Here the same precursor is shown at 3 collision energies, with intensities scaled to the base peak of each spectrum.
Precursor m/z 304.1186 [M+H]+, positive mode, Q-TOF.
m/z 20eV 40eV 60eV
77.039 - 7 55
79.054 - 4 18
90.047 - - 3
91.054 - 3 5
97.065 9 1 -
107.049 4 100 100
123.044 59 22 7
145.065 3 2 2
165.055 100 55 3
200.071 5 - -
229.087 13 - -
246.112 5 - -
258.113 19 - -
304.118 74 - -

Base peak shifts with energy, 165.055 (C9H9O3+) first, then 107.049 (C7H7O+) at the top of the ramp.
fragments: 258.113 C15H16NO3+; 229.087 C14H13O3+; 165.055 C9H9O3+; 123.044 C7H7O2+; 107.049 C7H7O+; 79.054 C6H7+; 77.039 C6H5+
formula: C16H17NO5
smiles: o1c(C)cc(C(=O)NCc2cccc(OCC(=O)O)c2)c1C
name: 2-(3-{[(2,5-dimethylfuran-3-yl)formamido]methyl}phenoxy)acetic acid
